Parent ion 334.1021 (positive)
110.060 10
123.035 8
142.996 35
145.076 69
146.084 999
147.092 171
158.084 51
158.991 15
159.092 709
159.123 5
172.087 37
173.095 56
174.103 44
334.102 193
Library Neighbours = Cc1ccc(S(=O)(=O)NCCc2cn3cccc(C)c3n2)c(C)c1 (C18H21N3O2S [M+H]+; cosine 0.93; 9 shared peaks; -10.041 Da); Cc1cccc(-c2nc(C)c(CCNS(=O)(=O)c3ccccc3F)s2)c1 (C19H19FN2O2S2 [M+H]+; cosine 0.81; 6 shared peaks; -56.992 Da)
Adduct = [M+H]+
Formula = C16H16FN3O2S
Fragments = 159.092 C10H11N2+, 147.092 C9H11N2+, 146.084 C9H10N2+
Smiles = c1cc(S(=O)(=O)NCCc2cn3ccc(C)cc3n2)ccc1F
Instrument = Orbitrap ID-X
Collision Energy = 45% (normalized)
